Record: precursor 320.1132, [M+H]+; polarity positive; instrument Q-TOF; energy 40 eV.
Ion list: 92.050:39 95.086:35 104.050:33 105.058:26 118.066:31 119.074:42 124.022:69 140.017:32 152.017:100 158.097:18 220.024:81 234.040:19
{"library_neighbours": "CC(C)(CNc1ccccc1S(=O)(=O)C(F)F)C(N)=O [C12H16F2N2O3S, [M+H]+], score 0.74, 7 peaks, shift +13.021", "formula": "C14H19F2NO3S", "fragments": "220.024 C8H8F2NO2S+; 105.058 C7H7N+; 95.086 C7H11+", "smiles": "O=S(=O)(c1ccccc1NCC(O)C1CCCC1)C(F)F"}
